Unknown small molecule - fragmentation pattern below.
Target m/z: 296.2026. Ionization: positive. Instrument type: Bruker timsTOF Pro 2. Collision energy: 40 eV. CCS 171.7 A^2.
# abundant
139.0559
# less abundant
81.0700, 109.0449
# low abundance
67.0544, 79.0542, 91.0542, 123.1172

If [M+H]+ is correct, the neutral compound is 296.2026 - 1.0073 = 295.1953 Da.
Formula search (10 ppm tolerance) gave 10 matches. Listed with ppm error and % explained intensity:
C17H26FNO2 +1.9 ppm, 100%
C17H29NOS -5.6 ppm, 94%
C20H25NO +5.8 ppm, 94%
Anyone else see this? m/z 109.0449 fits C7H6F+ from C17H26FNO2 but nothing from C20H25NO.
C17H26FNO2 accounts for the largest share of fragment intensity and is selected (+1.9 ppm, RDBE 5).
Annotated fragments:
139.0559 C8H8FO+, loss of C9H19NO
123.1172 C9H15+, loss of C8H12FNO2
109.0449 C7H6F+, loss of C10H21NO2; fluorobenzyl
81.0700 C6H9+, loss of C11H18FNO2
79.0542 C6H7+, loss of C11H20FNO2
Conclusion: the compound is COc1ccc(F)c(CNC(C)(CO)C2CCCCC2)c1, formula C17H26FNO2.
